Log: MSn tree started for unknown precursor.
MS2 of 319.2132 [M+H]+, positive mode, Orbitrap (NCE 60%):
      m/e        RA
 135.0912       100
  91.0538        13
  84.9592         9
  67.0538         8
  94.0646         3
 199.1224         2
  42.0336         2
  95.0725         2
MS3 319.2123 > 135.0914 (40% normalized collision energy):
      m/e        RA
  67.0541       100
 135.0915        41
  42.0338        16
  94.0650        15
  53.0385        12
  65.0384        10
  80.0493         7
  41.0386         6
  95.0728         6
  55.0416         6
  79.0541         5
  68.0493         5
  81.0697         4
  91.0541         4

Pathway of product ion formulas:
C17H27N4O2+ -(C9H16N2O2)-> C8H11N2+
Formula: C17H26N4O2
Smiles: C1Cc2nn(C)c(CN3CCOC(C(=O)N4CCCC4)C3)c2C1
